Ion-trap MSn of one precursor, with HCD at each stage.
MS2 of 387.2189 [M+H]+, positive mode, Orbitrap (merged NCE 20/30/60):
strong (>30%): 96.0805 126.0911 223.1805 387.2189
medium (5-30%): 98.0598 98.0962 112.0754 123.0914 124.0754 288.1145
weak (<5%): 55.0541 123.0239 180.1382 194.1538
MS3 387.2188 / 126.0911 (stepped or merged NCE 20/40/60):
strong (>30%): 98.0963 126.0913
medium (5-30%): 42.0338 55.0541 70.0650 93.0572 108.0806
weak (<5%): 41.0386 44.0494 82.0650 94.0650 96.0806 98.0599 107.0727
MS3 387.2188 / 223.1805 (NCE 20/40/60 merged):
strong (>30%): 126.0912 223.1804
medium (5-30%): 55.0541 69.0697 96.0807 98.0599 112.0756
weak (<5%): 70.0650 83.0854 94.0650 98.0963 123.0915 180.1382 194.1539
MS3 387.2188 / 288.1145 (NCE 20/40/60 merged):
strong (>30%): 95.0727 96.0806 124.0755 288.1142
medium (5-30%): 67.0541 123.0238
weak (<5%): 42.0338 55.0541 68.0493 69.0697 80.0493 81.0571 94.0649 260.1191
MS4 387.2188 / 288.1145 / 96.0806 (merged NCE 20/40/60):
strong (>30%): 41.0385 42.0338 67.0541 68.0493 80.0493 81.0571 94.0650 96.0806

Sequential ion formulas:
C21H28FN4O2+, minus C14H16FN3O gives C7H12NO+
C21H28FN4O2+, minus C8H5FN2O gives C13H23N2O+
C21H28FN4O2+, minus C6H13N gives C15H15FN3O2+, minus C9H5FN2O2 gives C6H10N+
Which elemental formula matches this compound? C21H27FN4O2. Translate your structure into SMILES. O=C(NC1CCCCC1)C1CCN(Cc2noc(-c3ccc(F)cc3)n2)CC1. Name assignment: N-cyclohexyl-1-{[5-(4-fluorophenyl)-1,2,4-oxadiazol-3-yl]methyl}piperidine-4-carboxamide.
